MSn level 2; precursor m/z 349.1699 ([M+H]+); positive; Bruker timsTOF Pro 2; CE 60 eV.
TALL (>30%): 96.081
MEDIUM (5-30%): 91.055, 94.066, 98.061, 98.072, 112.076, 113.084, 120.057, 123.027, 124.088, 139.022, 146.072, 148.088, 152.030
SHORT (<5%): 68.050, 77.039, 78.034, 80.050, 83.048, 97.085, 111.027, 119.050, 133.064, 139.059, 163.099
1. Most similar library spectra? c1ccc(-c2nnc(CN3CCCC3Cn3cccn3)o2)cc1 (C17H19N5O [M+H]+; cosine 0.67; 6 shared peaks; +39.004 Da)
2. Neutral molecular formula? C17H24N4O2S
3. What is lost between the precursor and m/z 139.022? C10H18N4O
4. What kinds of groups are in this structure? alcohol; tertiary amine; thioether; benzene ring; pyrrolidine
5. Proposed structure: CCc1nc(C2CC(O)CN2CCOc2ccc(SC)cc2)n[nH]1
